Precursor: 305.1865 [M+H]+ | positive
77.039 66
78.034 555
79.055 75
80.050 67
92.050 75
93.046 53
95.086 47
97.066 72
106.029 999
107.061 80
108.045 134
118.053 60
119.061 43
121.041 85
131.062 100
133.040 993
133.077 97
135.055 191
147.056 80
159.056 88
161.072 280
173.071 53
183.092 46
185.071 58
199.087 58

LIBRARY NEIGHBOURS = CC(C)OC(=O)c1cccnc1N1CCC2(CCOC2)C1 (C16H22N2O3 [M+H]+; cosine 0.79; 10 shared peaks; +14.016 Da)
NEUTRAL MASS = 304.1787
CANDIDATE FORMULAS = C17H24N2O3 (+1.7 ppm), C15H29O4P (-3.7 ppm), C16H29ClO3 (-4.3 ppm), C17H24F4 (-7.2 ppm); 15 CHNOPSFCl formulas within 10 ppm
FORMULA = C17H24N2O3
GROUPS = ester, pyridine, piperidine
NAME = propan-2-yl 2-{octahydro-2H-pyrano[3,2-c]pyridin-6-yl}pyridine-3-carboxylate
SMILES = CC(C)OC(=O)c1cccnc1N1CCC2OCCCC2C1
INSTRUMENT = Bruker timsTOF Pro 2
COLLISION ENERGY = 60 eV
CCS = 173.6
